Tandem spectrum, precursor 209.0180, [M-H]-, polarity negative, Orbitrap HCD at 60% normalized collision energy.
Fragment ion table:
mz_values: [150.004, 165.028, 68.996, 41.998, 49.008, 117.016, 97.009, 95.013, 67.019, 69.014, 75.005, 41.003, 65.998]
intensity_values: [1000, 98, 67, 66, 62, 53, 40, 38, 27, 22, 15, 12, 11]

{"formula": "C6H5F3N2O3", "groups": "carboxylic acid, lactam, trifluoromethyl", "smiles": "FC(F)(F)C1=NN(CC(=O)O)C(=O)C1"}
